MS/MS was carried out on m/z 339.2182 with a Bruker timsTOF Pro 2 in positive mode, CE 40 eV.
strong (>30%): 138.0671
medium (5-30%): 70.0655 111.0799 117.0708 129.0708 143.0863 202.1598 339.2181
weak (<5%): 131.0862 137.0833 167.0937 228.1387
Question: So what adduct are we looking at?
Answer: [M+H]+
Question: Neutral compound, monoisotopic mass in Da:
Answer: 338.2107
Question: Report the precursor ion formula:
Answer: C20H27N4O+
Question: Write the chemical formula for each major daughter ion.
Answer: 228.1387 C15H18NO+; 202.1598 C14H20N+; 143.0863 C11H11+; 138.0671 C6H8N3O+; 131.0862 C10H11+; 129.0708 C10H9+; 117.0708 C9H9+; 70.0655 C4H8N+
Question: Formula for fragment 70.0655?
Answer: C4H8N+
Question: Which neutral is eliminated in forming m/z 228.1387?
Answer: C5H9N3
Question: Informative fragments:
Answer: 70.0655 = pyrrolinium (proline/pyrrolidine immonium)
Question: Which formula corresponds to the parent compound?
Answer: C20H26N4O
Question: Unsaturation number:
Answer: 10
Question: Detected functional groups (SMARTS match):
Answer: amide; aniline nitrogen; benzene ring; pyrrolidine; pyrazole
Question: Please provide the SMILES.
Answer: c1ccc2c(c1)CCCC2C1CCCN1C(=O)c1c(C)nn(C)c1N
